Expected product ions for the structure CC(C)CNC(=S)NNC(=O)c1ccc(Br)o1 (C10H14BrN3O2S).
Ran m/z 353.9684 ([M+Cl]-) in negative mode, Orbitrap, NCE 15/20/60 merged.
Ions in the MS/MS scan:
over 30% | 78.918 [Br-]; 317.992 [C10H13BrN3O2S-]
5 to 30% | 202.946 [C5H4BrN2O2-]
up to 5% | 71.978 [CN2S-]; 129.049 [C5H9N2S-]
